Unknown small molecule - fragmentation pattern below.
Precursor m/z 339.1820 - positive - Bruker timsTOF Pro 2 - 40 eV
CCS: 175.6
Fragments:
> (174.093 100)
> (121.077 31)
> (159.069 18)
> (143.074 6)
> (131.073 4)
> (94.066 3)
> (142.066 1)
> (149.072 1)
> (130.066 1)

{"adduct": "[M+H]+", "formula": "C19H22N4O2", "smiles": "COc1ccc2[nH]cc(CCNC(=O)C3CCc4cn[nH]c4C3)c2c1"}
